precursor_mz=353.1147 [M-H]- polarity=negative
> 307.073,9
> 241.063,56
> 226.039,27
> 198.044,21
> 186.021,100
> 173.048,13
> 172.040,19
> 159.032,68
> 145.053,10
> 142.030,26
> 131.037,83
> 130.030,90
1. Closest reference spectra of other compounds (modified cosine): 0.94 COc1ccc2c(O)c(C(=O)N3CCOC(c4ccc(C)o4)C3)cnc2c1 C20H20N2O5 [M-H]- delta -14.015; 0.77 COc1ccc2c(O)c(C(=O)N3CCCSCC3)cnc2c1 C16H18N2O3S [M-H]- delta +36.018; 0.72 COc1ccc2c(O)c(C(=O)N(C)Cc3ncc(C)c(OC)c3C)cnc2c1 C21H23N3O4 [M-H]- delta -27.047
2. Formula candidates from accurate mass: C19H18N2O5 (+1.1 ppm), C14H18F4N2O4 (+4.8 ppm), C10H23ClF3N4O2P (+5.8 ppm), C23H18N2S (+8.2 ppm); 96 CHNOPSFCl formulas within 10 ppm
3. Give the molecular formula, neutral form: C19H18N2O5
4. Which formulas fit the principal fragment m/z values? 241.063 C13H9N2O3-, 186.021 C10H4NO3-, 159.032 C9H5NO2-, 131.037 C8H5NO-, 130.030 C8H4NO-
5. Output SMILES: c12cc(OC)ccc1c(O)c(C(=O)N1CCOC(c3ccco3)C1)cn2
6. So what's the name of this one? 3-[2-(furan-2-yl)morpholine-4-carbonyl]-7-methoxyquinolin-4-ol
7. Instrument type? Bruker timsTOF Pro 2
8. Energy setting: 60 eV
9. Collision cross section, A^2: 186.6
